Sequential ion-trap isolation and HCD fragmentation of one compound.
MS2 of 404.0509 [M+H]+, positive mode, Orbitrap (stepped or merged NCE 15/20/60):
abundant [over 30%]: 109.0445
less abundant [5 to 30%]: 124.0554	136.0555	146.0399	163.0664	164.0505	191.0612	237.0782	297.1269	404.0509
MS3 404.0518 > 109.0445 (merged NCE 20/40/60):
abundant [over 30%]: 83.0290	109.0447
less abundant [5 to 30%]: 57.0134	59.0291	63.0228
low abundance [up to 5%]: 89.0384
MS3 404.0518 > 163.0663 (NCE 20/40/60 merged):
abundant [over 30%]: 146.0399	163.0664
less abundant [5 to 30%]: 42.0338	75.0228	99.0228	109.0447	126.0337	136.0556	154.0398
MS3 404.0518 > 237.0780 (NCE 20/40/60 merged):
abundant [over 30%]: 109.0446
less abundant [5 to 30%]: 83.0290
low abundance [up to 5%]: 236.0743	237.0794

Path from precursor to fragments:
C17H16BrFN5O+ -(C10H10BrN5O)-> C7H6F+
Question: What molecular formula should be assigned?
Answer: C17H15BrFN5O
Question: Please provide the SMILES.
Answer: c1(Cn2nnc(C(=O)Nc3ccc(C)cc3Br)c2N)ccc(F)cc1
